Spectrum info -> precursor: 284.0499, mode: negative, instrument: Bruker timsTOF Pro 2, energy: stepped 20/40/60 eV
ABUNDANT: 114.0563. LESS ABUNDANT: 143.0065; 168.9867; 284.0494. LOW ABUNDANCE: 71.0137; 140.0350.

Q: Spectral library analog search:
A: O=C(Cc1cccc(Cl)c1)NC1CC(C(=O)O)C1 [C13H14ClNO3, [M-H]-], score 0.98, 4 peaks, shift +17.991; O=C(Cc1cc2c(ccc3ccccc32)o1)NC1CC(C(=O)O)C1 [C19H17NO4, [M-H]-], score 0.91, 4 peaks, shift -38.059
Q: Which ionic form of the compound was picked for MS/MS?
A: [M-H]-
Q: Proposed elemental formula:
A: C13H13ClFNO3
Q: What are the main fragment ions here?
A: 168.9867 C8H3ClFO-, 143.0065 C7H5ClF-, 140.0350 C6H6NO3-, 114.0563 C5H8NO2-
Q: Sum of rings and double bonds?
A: 7
Q: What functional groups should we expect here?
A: carboxylic acid, amide, benzene ring, aryl fluoride, aryl chloride
Q: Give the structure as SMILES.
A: O=C(Cc1ccc(F)cc1Cl)NC1CC(C(=O)O)C1
